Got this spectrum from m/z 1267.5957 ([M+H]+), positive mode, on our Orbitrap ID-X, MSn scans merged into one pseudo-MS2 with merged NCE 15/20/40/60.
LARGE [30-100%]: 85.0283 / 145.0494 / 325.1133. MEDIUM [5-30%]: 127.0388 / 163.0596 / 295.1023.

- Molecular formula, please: C59H94O29
- What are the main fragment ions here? 325.1133 C12H21O10+; 295.1023 C11H19O9+; 163.0596 C6H11O5+; 145.0494 C6H9O4+; 127.0388 C6H7O3+; 85.0283 C4H5O2+
- Natural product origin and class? Terpenoids / Triterpenoids / Oleanane triterpenoids
- Any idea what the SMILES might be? O1C(CO)C(O)C(O)C(O)C1OC1C(O)C(COC2OC(CO)C(O)C(O)C2OC2OC(CO)C(O)C(O)C2O)OC(OC(=O)C23CCC(C)(C)CC2C2=CCC4C5(C)CCC(OC6OCC(O)C(O)C6O)C(C)(C(=O)O)C5CCC4(C)C2(C)CC3)C1O
